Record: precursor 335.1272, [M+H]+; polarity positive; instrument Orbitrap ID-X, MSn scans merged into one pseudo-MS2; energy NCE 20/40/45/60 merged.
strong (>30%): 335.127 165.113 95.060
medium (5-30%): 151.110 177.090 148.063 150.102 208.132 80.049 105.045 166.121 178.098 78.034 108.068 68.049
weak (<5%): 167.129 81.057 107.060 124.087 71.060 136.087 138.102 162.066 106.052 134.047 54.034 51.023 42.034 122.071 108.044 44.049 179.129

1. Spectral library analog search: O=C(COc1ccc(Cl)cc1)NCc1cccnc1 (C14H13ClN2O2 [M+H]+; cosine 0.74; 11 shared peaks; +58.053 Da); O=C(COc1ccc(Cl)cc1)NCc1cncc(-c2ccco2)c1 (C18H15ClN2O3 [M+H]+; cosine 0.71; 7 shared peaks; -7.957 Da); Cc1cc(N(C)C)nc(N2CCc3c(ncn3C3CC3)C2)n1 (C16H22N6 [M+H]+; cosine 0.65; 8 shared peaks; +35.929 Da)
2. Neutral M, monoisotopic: 334.1197
3. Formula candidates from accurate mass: C16H19ClN4O2 (+0.8 ppm), C11H24F2N2O3S2 (+0.8 ppm), C19H20F2OS (-1.1 ppm), C13H19F5O4 (-1.3 ppm), C14H15FN6O3 (+2.9 ppm); 37 CHNOPSFCl formulas within 5 ppm
4. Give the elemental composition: C16H19ClN4O2
5. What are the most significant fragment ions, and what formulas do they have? 165.113 C8H13N4+, 151.110 C8H13N3+, 150.102 C8H12N3+, 105.045 C6H5N2+, 95.060 C5H7N2+
6. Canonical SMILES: Cc1cc(CNC(=O)COc2ccc(Cl)cc2)nc(N(C)C)n1
